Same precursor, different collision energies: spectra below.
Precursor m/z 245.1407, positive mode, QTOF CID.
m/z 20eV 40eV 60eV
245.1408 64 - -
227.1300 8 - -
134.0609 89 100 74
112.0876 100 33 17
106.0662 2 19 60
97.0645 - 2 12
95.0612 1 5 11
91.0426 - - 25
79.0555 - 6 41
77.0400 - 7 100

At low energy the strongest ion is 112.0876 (C5H10N3+), but at high energy 77.0400 (C6H5+) outgrows it.
Anyone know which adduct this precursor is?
[M+H]+
Annotate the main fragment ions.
134.0609 C8H8NO+, 112.0876 C5H10N3+, 106.0662 C7H8N+, 95.0612 C5H7N2+, 91.0426 C6H5N+, 77.0400 C6H5+
Based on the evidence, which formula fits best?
C13H16N4O
Annotation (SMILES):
Cc1cncc(CC(=O)Nc2[nH]nc(C)c2C)c1
Title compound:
N-(3,4-dimethyl-1H-pyrazol-5-yl)-2-(5-methylpyridin-3-yl)acetamide
